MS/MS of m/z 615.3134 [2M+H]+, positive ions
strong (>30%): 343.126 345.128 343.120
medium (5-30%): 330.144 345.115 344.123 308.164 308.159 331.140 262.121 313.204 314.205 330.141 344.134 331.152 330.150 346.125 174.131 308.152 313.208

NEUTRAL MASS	307.1532
FORMULA	C15H21N3O4
FRAGMENTS	308.159 C15H22N3O4+
NAME	ethyl 1-(5,6-dimethyl-3-oxo-2,3-dihydropyridazine-4-carbonyl)piperidine-3-carboxylate
SMILES	CCOC(=O)C1CCCN(C(=O)c2c(C)c(C)n[nH]c2=O)C1
INSTRUMENT	Bruker timsTOF Pro 2
COLLISION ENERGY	40 eV
CCS	248.1
